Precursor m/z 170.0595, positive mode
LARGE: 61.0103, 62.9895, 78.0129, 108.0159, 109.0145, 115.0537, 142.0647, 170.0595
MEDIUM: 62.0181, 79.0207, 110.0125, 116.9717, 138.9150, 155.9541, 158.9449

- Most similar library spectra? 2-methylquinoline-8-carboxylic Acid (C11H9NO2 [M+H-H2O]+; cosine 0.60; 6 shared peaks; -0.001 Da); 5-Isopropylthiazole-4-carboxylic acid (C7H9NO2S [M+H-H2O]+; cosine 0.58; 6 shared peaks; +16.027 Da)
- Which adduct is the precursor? [M+H-H2O]+
- Possible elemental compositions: C6H10ClN5 (+1.7 ppm), C11H9NO2 (-2.9 ppm), C6H9F4NO (+4.1 ppm)
- Neutral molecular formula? C11H9NO2
- Report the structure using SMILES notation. Cc1c(C(=O)O)cnc2ccccc12
- MS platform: Orbitrap ID-X
- Collision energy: 30% (normalized)
